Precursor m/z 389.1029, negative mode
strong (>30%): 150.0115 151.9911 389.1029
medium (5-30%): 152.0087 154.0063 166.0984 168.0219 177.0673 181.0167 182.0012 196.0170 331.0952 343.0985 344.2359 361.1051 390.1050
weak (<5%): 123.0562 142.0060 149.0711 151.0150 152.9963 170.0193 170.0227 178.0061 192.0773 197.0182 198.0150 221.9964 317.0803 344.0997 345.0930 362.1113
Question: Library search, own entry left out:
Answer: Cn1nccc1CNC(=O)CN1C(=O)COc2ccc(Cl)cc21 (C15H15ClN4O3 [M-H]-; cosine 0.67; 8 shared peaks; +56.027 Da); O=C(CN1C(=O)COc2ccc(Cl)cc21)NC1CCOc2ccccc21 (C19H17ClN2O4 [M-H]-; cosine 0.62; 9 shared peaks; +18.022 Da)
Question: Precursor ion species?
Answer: [M-H]-
Question: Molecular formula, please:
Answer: C18H19ClN4O4
Question: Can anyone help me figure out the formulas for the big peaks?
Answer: 196.0170 C9H7ClNO2-, 182.0012 C8H5ClNO2-, 168.0219 C8H7ClNO-, 151.9911 C7H3ClNO-, 150.0115 C8H5ClN-
Question: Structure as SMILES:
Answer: Cn1cccc1C(=O)NCCNC(=O)CN1C(=O)COc2ccc(Cl)cc21
Question: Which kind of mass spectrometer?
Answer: Bruker timsTOF Pro 2
Question: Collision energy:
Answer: 20/40/60 eV combined
Question: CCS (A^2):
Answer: 194.0
